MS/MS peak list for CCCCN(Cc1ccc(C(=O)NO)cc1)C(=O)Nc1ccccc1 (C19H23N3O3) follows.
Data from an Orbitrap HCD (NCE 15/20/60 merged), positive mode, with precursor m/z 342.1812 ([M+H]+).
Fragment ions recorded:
dominant (>30%):
118.0411	132.0442 [C8H6NO+]	150.0548 [C8H8NO2+]	342.1811 [C19H24N3O3+]
intermediate (5-30%):
72.0806 [C4H10N+]	77.0383 [C6H5+]	86.0963 [C5H12N+]	90.0461 [C7H6+]	95.0488 [C6H7O+]	104.0491 [C7H6N+]	223.1442 [C12H19N2O2+]	309.1600 [C19H21N2O2+]
minor (<5%):
44.0494	74.0963 [C4H12N+]	94.0648 [C6H8N+]	96.0441 [C5H6NO+]	105.0332 [C7H5O+]	106.0649 [C7H8N+]	243.1129
